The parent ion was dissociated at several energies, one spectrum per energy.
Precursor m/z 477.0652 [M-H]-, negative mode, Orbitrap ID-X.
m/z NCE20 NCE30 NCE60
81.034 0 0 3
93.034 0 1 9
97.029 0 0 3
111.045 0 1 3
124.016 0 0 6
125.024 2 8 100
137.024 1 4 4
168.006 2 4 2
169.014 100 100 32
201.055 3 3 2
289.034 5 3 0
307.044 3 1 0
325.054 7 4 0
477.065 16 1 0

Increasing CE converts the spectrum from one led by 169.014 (C7H5O5-) to one led by 125.024 (C6H5O3-).
{"fragments": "169.014 C7H5O5-; 125.024 C6H5O3-", "formula": "C21H18O13", "np_class": "Shikimates and Phenylpropanoids; Phenolic acids (C6-C1)", "smiles": "O=C(OC1C(O)C=C(C(=O)O)CC1OC(=O)c1cc(O)c(O)c(O)c1)c1cc(O)c(O)c(O)c1", "name": "3,4-Di-o-galloylshikimicacid", "reported_from": "Castanopsis sieboldii, Castanopsis cuspidata"}
